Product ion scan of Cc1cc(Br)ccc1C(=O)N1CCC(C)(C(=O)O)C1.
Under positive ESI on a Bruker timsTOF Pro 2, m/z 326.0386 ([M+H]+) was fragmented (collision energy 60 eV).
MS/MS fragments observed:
- 5 to 30%: 89.040	196.961
- over 30%: 90.047	168.966
CCS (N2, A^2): 165.7
